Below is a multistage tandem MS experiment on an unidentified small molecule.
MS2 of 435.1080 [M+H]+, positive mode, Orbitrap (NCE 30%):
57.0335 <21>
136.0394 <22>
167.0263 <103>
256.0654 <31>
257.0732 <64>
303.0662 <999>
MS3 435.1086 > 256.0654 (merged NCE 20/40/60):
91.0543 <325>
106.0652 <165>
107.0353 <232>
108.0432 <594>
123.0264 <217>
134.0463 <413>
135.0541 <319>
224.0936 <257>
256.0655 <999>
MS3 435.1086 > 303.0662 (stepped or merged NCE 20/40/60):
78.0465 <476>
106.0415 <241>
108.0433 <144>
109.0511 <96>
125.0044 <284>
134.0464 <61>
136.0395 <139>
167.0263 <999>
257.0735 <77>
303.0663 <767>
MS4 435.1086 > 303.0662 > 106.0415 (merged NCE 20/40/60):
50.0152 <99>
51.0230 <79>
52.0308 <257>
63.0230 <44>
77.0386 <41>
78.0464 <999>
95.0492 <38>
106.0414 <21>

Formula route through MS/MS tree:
C17H19N6O6S+ -(C5H9NO6)-> C12H10N5S+
C17H19N6O6S+ -(C5H8O4)-> C12H11N6O2S+ -(C5H5N6OS)-> C7H6O+
formula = C17H18N6O6S
smiles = Nc1nc(SCc2ccc([N+](=O)[O-])cc2)c2ncn(C3OC(CO)C(O)C3O)c2n1
name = NBTGR
